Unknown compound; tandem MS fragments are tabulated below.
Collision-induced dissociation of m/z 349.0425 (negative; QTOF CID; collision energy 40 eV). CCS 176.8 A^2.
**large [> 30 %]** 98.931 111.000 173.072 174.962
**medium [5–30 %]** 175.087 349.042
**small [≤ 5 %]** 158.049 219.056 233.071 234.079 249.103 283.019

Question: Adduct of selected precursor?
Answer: [M-H]-
Question: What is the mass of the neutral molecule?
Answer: 350.0492
Question: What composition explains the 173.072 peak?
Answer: C10H9N2O-
Question: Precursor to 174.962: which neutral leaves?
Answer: C10H10N2O
Question: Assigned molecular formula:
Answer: C16H15ClN2O3S
Question: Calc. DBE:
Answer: 10
Question: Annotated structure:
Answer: CN1CCc2c(NS(=O)(=O)c3ccccc3Cl)cccc2C1=O
Question: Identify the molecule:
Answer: 2-chloro-N-(2-methyl-1-oxo-1,2,3,4-tetrahydroisoquinolin-5-yl)benzene-1-sulfonamide
